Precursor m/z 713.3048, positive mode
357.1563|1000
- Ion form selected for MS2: [2M+H]+
- What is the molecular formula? C18H20N4O4
- MS2 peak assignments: 357.1563 C18H21N4O4+
- Instrument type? Bruker timsTOF Pro 2
- Energy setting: 20 eV
- CCS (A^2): 268.4
